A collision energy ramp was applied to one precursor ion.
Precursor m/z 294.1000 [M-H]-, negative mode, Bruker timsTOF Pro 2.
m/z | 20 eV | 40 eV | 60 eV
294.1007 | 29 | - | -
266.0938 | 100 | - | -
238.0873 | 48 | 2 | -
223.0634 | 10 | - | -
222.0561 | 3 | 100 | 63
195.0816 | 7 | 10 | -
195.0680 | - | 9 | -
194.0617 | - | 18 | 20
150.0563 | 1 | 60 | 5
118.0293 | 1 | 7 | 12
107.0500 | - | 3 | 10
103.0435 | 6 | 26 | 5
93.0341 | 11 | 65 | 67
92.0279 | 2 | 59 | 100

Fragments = 150.0563 C8H8NO2-, 103.0435 C7H5N-, 93.0341 C6H5O-
Formula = C15H13N5O2
Smiles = COc1cccc(C(=O)Nc2ccc(-c3nnn[nH]3)cc2)c1
